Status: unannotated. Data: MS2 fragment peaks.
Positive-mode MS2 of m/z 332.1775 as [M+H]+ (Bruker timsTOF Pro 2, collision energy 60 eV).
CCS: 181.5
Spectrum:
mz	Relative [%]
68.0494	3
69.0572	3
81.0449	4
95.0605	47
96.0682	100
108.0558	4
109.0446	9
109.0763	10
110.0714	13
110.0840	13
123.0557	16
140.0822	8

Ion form [M+H]+; neutral M computed as 332.1775 - 1.0073 = 331.1702.
Of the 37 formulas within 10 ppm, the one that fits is C18H22FN3O2 (+1.9 ppm, RDBE 9).
Major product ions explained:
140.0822 C6H10N3O+, loss of C12H13FO
123.0557 C6H7N2O+, loss of C12H16FNO
110.0714 C5H8N3+, loss of C13H15FO2
109.0446 C7H6F+, loss of C11H17N3O2; fluorobenzyl
108.0558 C5H6N3+, loss of C13H17FO2
96.0682 C5H8N2+, loss of C13H15FNO2
95.0605 C5H7N2+, loss of C13H16FNO2
Interpreted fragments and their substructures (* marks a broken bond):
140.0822 *NC(=O)c1c(C)ncn1C
123.0557 *C(=O)c1c(C)ncn1C
96.0682 *c1c(C)ncn1C
95.0605 *c1c(C)ncn1C
Identified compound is N-{[4-(4-fluorophenyl)oxan-4-yl]methyl}-1,4-dimethyl-1H-imidazole-5-carboxamide; C18H22FN3O2; c1cc(F)ccc1C1(CNC(=O)c2c(C)ncn2C)CCOCC1
